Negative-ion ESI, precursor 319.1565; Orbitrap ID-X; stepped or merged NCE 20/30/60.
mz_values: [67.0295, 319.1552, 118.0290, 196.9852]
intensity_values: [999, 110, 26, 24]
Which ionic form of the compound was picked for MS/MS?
[M-H]-
Which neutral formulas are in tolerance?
C19H20N4O (+0.2 ppm), C11H22ClFN8 (-0.7 ppm), C9H18F2N10O (+1.5 ppm), C19H28S2 (+1.7 ppm), C16H21FN4O2 (-3.4 ppm); 14 CHNOPSFCl formulas within 5 ppm
Best-fit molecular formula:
C19H20N4O
Which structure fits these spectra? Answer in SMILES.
CN(C)c1ccc(C(=O)Nc2ccc(Cn3ccnc3)cc2)cc1
